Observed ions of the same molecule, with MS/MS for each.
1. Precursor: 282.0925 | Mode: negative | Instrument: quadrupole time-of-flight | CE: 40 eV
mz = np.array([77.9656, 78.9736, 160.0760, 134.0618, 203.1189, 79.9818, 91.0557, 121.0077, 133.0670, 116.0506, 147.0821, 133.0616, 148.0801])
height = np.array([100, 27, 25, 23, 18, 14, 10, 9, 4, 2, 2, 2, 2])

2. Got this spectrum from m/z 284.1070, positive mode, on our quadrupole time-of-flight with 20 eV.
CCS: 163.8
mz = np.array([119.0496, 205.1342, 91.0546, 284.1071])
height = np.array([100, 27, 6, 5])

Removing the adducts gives 283.0998 from 282.0925 as [M-H]-, 283.0997 from 284.1070 as [M+H]+.
Q: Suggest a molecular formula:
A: C12H17N3O3S
Q: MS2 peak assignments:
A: from the [M+H]+ precursor, 205.1342 C12H17N2O+, 119.0496 C8H7O+, 91.0546 C7H7+
Q: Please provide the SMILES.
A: Cc1cccc(C(=O)N2CCN(S(N)(=O)=O)CC2)c1
